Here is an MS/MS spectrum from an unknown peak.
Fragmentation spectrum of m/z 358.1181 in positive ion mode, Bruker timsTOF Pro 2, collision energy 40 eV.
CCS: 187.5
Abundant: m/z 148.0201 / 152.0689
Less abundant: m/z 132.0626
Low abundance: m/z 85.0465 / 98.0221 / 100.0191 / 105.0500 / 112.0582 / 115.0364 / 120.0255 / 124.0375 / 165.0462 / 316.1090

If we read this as [M+H]+, the neutral should be 358.1181 - 1.0073 = 357.1108 Da.
formula_candidates=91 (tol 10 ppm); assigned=C16H15F4N3O2; error=+2.2 ppm; rdbe=9
Can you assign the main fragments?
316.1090 C14H14F4N3O+, loss of ketene (C2H2O)
152.0689 C6H9F3N+, loss of C10H7FN2O2
132.0626 C6H8F2N+, loss of C10H8F2N2O2
Proposed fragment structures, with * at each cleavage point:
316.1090 *N1CC(NC(=O)c2ccc(F)c(C#N)c2)CCC1C(F)(F)F
152.0689 *C1CCC(C(F)(F)F)N(*)C1
Structure: CC(=O)N1CC(NC(=O)c2ccc(F)c(C#N)c2)CCC1C(F)(F)F (C16H15F4N3O2).
